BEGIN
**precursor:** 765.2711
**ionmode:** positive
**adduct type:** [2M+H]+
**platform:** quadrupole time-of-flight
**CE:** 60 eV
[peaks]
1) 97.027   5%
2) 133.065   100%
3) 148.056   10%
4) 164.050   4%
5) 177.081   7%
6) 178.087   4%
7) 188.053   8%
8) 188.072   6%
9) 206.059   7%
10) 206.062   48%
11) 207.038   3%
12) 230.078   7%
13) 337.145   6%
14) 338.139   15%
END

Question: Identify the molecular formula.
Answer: C21H19FN2O4
Question: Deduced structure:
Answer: O=C(O)C(Cc1c[nH]c2cc(F)ccc12)NC(=O)C1CCOc2ccccc21
Question: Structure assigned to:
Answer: 2-[(3,4-dihydro-2H-1-benzopyran-4-yl)formamido]-3-(6-fluoro-1H-indol-3-yl)propanoic acid
